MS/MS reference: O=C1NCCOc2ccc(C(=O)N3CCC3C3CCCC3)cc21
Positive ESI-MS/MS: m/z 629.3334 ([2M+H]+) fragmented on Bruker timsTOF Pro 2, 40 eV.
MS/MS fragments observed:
below 5%: m/z 207.0770 [C10H11N2O3+],219.0770 [C11H11N2O3+]
above 30% of base peak: m/z 315.1712 [C18H23N2O3+],190.0503 [C10H8NO3+]
